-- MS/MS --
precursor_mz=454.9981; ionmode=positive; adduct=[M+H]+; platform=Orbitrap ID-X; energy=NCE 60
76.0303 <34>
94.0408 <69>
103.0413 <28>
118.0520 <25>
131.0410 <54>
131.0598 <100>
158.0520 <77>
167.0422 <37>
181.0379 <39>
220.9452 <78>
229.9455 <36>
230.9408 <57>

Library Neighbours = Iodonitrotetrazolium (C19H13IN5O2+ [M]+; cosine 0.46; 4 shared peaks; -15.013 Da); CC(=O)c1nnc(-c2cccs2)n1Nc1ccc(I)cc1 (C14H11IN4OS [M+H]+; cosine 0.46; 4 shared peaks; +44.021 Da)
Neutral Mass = 453.9914
Formula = C14H11F4IN4O
Fragments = 229.9455 C7H5IN+, 181.0379 C6H5F4N2+, 158.0520 C6H6F2N3+, 131.0598 C8H7N2+, 131.0410 C5H5F2N2+, 118.0520 C7H6N2+
Rdbe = 9
Groups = amide; benzene ring; pyrazole
Smiles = O=C(Cn1nc(C(F)F)cc1C(F)F)NN=Cc1cccc(I)c1
